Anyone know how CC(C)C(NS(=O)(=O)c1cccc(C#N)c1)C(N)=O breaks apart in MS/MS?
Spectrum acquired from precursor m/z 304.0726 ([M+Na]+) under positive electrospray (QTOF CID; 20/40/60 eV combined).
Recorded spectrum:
+++ [> 30 %]: [304.072]
++ [5–30 %]: [77.039	98.098	105.032	105.035	144.103]
+ [≤ 5 %]: [96.091	123.091	126.092	128.056	134.057	134.062	136.027	163.050	170.049	172.071	172.073]
